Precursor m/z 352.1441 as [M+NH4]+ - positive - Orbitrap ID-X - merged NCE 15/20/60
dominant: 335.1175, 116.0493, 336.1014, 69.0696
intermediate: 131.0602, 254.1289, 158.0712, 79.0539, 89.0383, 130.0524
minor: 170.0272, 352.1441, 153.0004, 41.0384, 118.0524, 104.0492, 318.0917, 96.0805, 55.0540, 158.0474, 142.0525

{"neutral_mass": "334.1100", "formula": "C15H18N4O3S", "precursor_ion": "C15H22N5O3S+", "fragments": "335.1175 C15H19N4O3S+, 254.1289 C15H16N3O+, 158.0712 C9H8N3+, 131.0602 C8H7N2+, 69.0696 C5H9+", "smiles": "CCC(C#N)(CC)c1nc(Cc2cccc(S(N)(=O)=O)c2)no1"}
